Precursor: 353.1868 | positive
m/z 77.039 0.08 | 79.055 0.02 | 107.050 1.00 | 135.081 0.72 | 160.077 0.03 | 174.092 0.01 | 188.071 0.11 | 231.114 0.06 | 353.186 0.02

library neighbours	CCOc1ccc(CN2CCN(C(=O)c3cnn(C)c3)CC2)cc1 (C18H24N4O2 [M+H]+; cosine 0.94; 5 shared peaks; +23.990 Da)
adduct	[M+H]+
neutral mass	352.1787
formula	C21H24N2O3
smiles	CCOc1ccc(CN(C)C(=O)c2cccc(N3CCCC3=O)c2)cc1
instrument	Bruker timsTOF Pro 2
collision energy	stepped 20/40/60 eV
ccs	192.0
